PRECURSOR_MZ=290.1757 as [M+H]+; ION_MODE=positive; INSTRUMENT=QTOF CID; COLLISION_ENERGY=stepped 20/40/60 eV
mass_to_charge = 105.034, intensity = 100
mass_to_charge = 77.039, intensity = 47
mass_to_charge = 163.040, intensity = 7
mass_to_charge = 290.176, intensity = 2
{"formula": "C17H23NO3", "smiles": "CC1CCCC(NC(=O)COC(=O)c2ccccc2)C1C", "name": "[(2,3-dimethylcyclohexyl)carbamoyl]methyl benzoate"}
